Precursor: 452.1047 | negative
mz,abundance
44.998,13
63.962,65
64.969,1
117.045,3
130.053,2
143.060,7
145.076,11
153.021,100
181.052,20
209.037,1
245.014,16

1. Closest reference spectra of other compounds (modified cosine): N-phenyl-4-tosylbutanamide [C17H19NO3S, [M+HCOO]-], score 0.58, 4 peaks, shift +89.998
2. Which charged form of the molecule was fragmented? [M+HCOO]-
3. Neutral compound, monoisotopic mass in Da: 407.1070
4. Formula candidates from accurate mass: C19H22ClN3O3S (-1.3 ppm), C17H16ClF2N7O (-2.0 ppm), C12H22FNO13 (-2.5 ppm), C19H25Cl2F2NS (+3.0 ppm), C14H16F3N5O6 (+3.0 ppm); 89 CHNOPSFCl formulas within 5 ppm
5. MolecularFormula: C19H22ClN3O3S
6. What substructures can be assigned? aniline nitrogen, sulfonamide, urea, benzene ring, aryl chloride
7. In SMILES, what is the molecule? O=C(NCCCc1ccccc1)Nc1ccc(Cl)c(N2CCCS2(=O)=O)c1
8. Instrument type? Orbitrap ID-X
9. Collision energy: NCE 60%
